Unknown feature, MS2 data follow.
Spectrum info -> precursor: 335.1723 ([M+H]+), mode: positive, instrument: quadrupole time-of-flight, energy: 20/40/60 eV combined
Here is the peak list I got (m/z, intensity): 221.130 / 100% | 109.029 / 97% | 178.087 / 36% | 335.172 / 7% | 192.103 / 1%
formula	C16H22N4O4
smiles	c1(COC)noc(CN2CCC(NC(=O)c3ccoc3C)CC2)n1
